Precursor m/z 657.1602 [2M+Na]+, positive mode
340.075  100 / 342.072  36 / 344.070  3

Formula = C14H20ClNO3S
Rdbe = 5
Instrument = Bruker timsTOF Pro 2
Collision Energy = 20 eV
Ccs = 261.9
